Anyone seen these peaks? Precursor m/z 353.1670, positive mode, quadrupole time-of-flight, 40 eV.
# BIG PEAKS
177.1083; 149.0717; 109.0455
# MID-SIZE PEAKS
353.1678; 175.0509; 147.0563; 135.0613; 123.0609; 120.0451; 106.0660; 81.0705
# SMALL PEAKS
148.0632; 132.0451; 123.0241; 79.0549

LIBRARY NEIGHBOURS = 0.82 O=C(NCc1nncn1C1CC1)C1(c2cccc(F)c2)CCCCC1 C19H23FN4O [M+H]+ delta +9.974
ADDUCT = [M+H]+
NEUTRAL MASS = 352.1587
FORMULA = C21H21FN2O2
PRECURSOR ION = C21H22FN2O2+
SMILES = O=C1NCc2ccc(NC(=O)C3(c4cccc(F)c4)CCCCC3)cc21
